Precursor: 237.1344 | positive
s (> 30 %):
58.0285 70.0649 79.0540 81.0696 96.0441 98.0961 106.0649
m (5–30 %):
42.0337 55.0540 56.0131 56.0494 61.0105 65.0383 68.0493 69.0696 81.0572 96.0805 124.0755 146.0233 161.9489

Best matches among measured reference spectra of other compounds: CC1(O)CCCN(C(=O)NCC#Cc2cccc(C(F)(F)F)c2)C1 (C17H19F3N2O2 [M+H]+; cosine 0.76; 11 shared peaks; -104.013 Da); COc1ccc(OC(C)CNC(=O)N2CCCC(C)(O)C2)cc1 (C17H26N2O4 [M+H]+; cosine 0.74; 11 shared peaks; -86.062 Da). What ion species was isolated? [M+H-H2O]+. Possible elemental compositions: C9H20F2N4S (+0.1 ppm), C11H18N4O3 (-0.8 ppm), C6H19ClN8O (+2.6 ppm), C10H22O7 (+4.5 ppm). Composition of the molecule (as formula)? C11H18N4O3. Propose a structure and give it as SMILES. O=C(NCc1noc(C)n1)N1CCCC(C)(O)C1. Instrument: Orbitrap ID-X. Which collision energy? NCE 60%.
